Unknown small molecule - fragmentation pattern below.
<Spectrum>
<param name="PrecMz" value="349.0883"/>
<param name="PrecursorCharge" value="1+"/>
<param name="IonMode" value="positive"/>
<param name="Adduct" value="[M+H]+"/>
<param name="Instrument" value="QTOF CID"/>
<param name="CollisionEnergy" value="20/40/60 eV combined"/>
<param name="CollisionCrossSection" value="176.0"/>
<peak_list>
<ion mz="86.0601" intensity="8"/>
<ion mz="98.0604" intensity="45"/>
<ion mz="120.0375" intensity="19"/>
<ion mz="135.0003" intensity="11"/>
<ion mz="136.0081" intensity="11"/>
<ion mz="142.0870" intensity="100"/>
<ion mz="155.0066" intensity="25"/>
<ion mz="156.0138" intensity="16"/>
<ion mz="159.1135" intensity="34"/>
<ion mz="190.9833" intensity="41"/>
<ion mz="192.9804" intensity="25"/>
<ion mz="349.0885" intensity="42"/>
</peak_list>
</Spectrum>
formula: C15H19Cl2FN2O2
smiles: CC(NCC(O)CN1CCCC1=O)c1cc(F)c(Cl)cc1Cl
name: 1-(3-{[1-(2,4-dichloro-5-fluorophenyl)ethyl]amino}-2-hydroxypropyl)pyrrolidin-2-one
